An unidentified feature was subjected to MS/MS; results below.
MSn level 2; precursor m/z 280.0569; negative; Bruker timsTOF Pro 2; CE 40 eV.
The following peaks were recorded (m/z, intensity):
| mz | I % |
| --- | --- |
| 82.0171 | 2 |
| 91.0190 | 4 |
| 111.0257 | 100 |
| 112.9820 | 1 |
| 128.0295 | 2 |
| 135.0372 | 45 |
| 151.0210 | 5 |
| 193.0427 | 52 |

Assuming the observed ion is [M-H]-, M is 280.0569 + 1.0073 = 281.0642 Da.
38 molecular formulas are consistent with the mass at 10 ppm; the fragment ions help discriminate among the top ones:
C13H16NO2PS +0.9 ppm, 100%
C9H13F2N3O3S -1.4 ppm, 100%
C12H12FN3O2S +2.7 ppm, 100%
C10H14F2NO4P +4.7 ppm, 100%
C7H13ClFN7S +5.7 ppm, 100%
The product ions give C12H12FN3O2S and C13H16NO2PS the same support; formula: C12H12FN3O2S (+2.7 ppm, RDBE 8).
Peak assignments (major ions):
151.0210 C8H4FO2-, loss of C4H7N3S
111.0257 C6H4FO-, loss of C6H7N3OS
91.0190 C6H3O-, loss of C6H8FN3OS
Bond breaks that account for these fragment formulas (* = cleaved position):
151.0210 *C(=O)COc1ccc(F)cc1
111.0257 *Oc1ccc(F)cc1
91.0190 *Oc1ccc(*)cc1
Taken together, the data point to CCc1nnc(NC(=O)COc2ccc(F)cc2)s1 (C12H12FN3O2S).
